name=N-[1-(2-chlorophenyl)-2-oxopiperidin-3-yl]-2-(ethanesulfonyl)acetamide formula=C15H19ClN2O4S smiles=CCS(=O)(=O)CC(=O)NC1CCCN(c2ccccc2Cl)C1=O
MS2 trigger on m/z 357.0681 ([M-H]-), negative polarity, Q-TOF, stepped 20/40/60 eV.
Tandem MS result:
TALL (> 30 %) at m/z 78.9868 [CH3O2S-],107.0177 [C3H7O2S-],249.0435 [C12H10ClN2O2-].
MEDIUM (5–30 %) at m/z 63.9633 [O2S-],357.0686 [C15H18ClN2O4S-].
SHORT (≤ 5 %) at m/z 77.9787 [CH2O2S-].
CCS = 180.1
